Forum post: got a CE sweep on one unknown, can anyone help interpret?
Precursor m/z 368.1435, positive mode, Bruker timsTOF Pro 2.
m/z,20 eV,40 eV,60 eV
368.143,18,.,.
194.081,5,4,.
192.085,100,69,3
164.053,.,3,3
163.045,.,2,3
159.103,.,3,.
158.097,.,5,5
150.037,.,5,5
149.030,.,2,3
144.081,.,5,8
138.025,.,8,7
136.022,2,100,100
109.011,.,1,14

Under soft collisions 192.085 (C11H14NS+) leads; under hard collisions 136.022 (C7H6NS+) leads.
{"adduct": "[M+H]+", "formula": "C20H21N3O2S", "smiles": "N1(Cc2nnc(-c3ccccc3OC)o2)c2ccccc2SC(C)C1C"}
